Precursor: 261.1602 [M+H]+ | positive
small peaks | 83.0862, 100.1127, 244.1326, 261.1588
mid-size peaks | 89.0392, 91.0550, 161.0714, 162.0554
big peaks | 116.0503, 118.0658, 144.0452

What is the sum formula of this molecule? C15H20N2O2
Enter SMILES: CC(C)C(C)(CO)NC(=O)c1ccc2[nH]ccc2c1
MS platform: Bruker timsTOF Pro 2
Energy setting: stepped 20/40/60 eV
Collision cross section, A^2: 162.6
